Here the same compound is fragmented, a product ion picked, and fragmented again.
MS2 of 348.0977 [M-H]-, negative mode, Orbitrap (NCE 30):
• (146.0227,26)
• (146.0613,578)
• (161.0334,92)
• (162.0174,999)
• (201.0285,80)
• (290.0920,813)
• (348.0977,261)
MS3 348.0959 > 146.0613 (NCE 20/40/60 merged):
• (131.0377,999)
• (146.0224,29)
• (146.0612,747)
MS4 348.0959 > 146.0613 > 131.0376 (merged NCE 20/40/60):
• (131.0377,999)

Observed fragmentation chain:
C17H13F3N3O2- -(C8H5F3N2O)-> C9H8NO- -(CH3)-> C8H5NO-
1. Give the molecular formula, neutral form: C17H14F3N3O2
2. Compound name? EiM08-38345
3. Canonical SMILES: Cn1ccc2c(OCC(=O)Nc3ccc(C(F)(F)F)nc3)cccc21
